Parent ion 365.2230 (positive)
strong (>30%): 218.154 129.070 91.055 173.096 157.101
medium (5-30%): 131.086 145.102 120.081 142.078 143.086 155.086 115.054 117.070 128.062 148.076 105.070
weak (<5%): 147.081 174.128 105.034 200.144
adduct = [M+H]+
candidate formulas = C23H28N2O2 (+1.8 ppm), C18H28F4N2O (+5.3 ppm), C18H26F2N6 (-8.2 ppm), C11H25F5N8 (+9.6 ppm); 35 CHNOPSFCl formulas within 10 ppm
formula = C23H28N2O2
fragments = 218.154 C14H20NO+; 173.096 C12H13O+; 157.101 C12H13+; 145.102 C11H13+; 131.086 C10H11+; 129.070 C10H9+; 120.081 C8H10N+; 91.055 C7H7+
diagnostic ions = 91.055 = benzyl/tropylium
rdbe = 11
smiles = CC(NCC1(c2ccccc2)CCOCC1)C(=O)N1CCc2ccccc21
instrument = Bruker timsTOF Pro 2
collision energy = 40 eV
ccs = 194.8
